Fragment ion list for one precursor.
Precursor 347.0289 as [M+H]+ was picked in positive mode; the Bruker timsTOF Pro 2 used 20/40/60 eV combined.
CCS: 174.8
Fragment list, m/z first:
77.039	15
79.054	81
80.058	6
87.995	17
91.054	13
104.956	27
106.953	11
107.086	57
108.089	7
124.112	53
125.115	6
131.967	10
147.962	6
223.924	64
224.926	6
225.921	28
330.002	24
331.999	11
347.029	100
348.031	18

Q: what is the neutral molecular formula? C13H15ClN2O3S2. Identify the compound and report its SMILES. c1(Cl)cc(C(=O)NC2C3C4CCC(C4)C23)c(S(N)(=O)=O)s1.
